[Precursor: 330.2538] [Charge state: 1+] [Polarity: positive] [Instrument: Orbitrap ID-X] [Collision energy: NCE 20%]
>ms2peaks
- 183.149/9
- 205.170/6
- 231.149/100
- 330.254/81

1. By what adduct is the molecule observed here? [M+H]+
2. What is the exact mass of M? 329.2467
3. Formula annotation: C20H31N3O
4. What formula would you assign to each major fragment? 231.149 C14H19N2O+, 205.170 C13H21N2+, 183.149 C10H19N2O+
5. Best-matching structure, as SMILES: O=C(NCCCN1CCC(c2ccccc2)C1)NC1CCCCC1
6. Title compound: 1-cyclohexyl-3-[3-(3-phenylpyrrolidin-1-yl)propyl]urea
